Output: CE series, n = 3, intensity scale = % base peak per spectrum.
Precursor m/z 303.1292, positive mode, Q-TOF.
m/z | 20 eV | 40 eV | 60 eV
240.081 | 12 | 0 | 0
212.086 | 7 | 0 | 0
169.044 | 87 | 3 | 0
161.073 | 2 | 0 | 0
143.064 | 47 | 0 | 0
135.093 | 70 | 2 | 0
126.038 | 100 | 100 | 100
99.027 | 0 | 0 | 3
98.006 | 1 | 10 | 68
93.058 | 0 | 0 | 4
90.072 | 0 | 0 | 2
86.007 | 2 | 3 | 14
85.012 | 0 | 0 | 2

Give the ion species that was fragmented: [M+H]+. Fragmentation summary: 240.081 C10H14N3O2S+; 135.093 C5H12FN2O+; 98.006 C4H4NS+. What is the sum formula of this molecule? C12H19FN4O2S. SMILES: CCC(NC(=O)NC(C)C(=O)NCCF)c1nccs1.
